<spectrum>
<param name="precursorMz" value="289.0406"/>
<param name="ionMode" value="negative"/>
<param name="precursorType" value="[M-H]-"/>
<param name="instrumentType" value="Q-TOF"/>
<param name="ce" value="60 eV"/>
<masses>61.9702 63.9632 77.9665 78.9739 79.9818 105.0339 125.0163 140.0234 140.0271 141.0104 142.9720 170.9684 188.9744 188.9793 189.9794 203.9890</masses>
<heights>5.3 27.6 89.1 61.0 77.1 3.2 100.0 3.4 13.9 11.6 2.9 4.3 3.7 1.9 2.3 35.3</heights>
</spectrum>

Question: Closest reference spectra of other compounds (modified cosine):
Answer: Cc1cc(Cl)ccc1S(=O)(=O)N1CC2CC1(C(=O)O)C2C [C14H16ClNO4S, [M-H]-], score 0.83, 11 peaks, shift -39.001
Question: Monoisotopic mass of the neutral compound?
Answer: 290.0492
Question: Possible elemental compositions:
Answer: C20H6N2O (-0.5 ppm), C6H16Cl2N6OS (-1.6 ppm), C11H15ClN2O3S (-4.5 ppm), C11H13Cl2FN4 (-7.8 ppm); 58 CHNOPSFCl formulas within 10 ppm
Question: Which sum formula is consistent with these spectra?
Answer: C11H15ClN2O3S
Question: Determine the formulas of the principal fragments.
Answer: 125.0163 C7H6Cl-, 79.9818 H2NO2S-, 77.9665 NO2S-
Question: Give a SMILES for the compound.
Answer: O=C(N)C(C)(C)NS(=O)(=O)c1ccc(Cl)cc1C
Question: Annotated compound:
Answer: 2-(4-chloro-2-methylbenzenesulfonamido)-2-methylpropanamide
